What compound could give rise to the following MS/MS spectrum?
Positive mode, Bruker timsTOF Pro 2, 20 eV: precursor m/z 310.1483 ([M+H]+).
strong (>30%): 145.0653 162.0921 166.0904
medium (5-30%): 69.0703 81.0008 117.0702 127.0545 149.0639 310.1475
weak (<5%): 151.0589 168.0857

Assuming [M+H]+, what neutral mass results? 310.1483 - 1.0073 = 309.1410 Da.
Accurate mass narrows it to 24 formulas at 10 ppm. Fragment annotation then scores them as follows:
C16H23NO3S +3.7 ppm, 100%
C14H20FN5S -4.3 ppm, 100%
C17H16FN5 +6.6 ppm, 98%
Fragment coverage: C16H23NO3S equals C14H20FN5S. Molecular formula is C16H23NO3S (+3.7 ppm, RDBE 6).
Sub-formulas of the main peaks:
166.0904 C6H16NO2S+, loss of C10H8O
162.0921 C10H12NO+, loss of C6H12O2S
149.0639 C6H13O2S+, loss of C10H11NO
145.0653 C10H9O+, loss of C6H15NO2S
127.0545 C10H7+, loss of C6H17NO3S
117.0702 C9H9+, loss of C7H15NO3S
81.0008 CH5O2S+, loss of C15H19NO
69.0703 C5H9+, loss of C11H15NO3S
Which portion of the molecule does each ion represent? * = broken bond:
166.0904 *NC(C)(C)CCS(C)(=O)=O
162.0921 *NC(=O)C1CC1c1ccccc1
149.0639 *C(C)(C)CCS(C)(=O)=O
145.0653 *C(=O)C1CC1c1ccccc1
Structure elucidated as CC(C)(CCS(C)(=O)=O)NC(=O)C1CC1c1ccccc1; its formula is C16H23NO3S.
